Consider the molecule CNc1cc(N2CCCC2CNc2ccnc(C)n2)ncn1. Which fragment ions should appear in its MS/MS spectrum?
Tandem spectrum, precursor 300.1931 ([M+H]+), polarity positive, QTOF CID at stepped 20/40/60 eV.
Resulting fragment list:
m/z (Th)    INTENSITY % assignment
===================================
300.194     36          C15H22N7+
191.130     100         C10H15N4+
164.119     2           C9H14N3+
163.098     10          C8H11N4+
149.083     5           C7H9N4+
137.083     4           C6H9N4+
81.045      11          C4H5N2+
